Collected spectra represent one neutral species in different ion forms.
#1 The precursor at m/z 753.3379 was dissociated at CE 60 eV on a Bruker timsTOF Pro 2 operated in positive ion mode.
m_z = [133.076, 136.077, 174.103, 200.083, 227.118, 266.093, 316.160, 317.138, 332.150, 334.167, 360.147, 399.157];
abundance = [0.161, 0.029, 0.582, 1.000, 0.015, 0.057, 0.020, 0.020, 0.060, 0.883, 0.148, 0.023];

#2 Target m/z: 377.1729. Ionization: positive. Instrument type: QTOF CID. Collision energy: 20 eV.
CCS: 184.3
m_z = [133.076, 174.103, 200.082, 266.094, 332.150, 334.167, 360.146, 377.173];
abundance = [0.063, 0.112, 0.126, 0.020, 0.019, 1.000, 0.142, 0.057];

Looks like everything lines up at 376.1653 from 753.3379 as [2M+H]+, 376.1656 from 377.1729 as [M+H]+ neutral.
Q: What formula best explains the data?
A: C20H20N6O2
Q: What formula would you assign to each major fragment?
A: from the [2M+H]+ precursor, 360.147 C20H18N5O2+; 334.167 C19H20N5O+; 200.083 C11H10N3O+; 174.103 C10H12N3+; 133.076 C8H9N2+
Q: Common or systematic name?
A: 6-[5-ethyl-1-(pyridin-2-yl)-1H-pyrazole-4-amido]-2,3-dihydro-1H-indole-1-carboxamide
Q: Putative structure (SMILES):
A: CCc1c(C(=O)Nc2ccc3c(c2)N(C(N)=O)CC3)cnn1-c1ccccn1
